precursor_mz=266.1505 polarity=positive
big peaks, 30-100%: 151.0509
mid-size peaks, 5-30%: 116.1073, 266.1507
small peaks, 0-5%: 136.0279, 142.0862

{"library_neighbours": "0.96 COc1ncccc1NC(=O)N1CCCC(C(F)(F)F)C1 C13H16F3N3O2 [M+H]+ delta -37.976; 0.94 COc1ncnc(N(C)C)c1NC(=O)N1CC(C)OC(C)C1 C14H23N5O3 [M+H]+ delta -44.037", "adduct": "[M+H]+", "formula": "C13H19N3O3", "precursor_ion": "C13H20N3O3+", "smiles": "CCC1CN(C(=O)Nc2cccnc2OC)CCO1", "instrument": "Bruker timsTOF Pro 2", "collision_energy": "20 eV", "ccs": "166.3"}
